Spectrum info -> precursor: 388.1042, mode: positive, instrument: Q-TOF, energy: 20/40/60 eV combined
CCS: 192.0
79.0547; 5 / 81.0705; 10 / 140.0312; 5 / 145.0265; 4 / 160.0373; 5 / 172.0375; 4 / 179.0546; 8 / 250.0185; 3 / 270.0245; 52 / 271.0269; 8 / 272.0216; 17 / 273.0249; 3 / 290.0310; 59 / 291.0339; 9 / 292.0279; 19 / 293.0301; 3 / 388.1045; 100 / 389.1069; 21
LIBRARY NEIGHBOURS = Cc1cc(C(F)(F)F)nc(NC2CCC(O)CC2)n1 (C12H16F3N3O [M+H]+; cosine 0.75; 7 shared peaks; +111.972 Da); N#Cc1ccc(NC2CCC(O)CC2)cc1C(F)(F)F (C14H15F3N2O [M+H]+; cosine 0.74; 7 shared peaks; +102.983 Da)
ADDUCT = [M+H]+
NEUTRAL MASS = 387.0961
FORMULA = C17H17ClF3N3O2
PRECURSOR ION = C17H18ClF3N3O2+
FRAGMENTS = 290.0310 C11H8ClF3N3O+; 270.0245 C11H7ClF2N3O+; 145.0265 C7H4F3+; 81.0705 C6H9+; 79.0547 C6H7+
SMILES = O=c1c(Cl)c(NC2CCC(O)CC2)cnn1-c1cccc(C(F)(F)F)c1
